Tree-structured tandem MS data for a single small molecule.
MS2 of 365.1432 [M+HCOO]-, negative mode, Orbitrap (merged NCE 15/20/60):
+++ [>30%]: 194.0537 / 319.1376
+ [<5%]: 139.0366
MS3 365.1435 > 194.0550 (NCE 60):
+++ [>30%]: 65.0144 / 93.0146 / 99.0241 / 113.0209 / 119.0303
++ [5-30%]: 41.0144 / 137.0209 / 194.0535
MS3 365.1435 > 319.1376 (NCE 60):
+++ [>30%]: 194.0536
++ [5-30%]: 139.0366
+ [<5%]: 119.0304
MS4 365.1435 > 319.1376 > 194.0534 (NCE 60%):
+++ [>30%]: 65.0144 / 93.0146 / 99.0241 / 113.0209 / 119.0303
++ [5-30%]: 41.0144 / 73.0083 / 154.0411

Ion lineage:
C17H19F2N4O3- -(CH2O2)-> C16H17F2N4O- -(C7H11NO)-> C9H6F2N3-
1. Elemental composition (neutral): C16H18F2N4O
2. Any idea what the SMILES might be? O=C(CCC1CCNC1)Nc1cc(-c2cc(F)cc(F)c2)[nH]n1
